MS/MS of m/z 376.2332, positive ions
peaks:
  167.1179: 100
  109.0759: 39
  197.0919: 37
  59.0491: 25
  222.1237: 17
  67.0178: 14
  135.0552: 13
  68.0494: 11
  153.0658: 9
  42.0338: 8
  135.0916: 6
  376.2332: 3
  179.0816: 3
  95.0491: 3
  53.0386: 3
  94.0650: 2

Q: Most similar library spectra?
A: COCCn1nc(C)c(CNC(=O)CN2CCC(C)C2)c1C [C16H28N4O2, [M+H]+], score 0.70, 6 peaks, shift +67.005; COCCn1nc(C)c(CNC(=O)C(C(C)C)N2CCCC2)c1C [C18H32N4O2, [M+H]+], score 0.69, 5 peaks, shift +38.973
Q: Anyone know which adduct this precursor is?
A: [M+H]+
Q: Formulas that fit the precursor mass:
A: C18H33NO7 (+0.6 ppm), C19H29N5O3 (-3.0 ppm), C10H31FN9O3P (-3.3 ppm); 15 CHNOPSFCl formulas within 5 ppm
Q: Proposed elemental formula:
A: C19H29N5O3
Q: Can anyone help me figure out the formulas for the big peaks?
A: 222.1237 C11H16N3O2+, 167.1179 C9H15N2O+, 153.0658 C7H9N2O2+, 135.0916 C8H11N2+, 135.0552 C7H7N2O+, 109.0759 C6H9N2+, 59.0491 C3H7O+, 42.0338 C2H4N+
Q: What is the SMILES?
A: COCCn1nc(C)c(CN(C)C(=O)c2n[nH]c3c2CC(C)OC3C)c1C
Q: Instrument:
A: Orbitrap ID-X, MSn scans merged into one pseudo-MS2
Q: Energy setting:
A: stepped or merged NCE 20/30/40/60
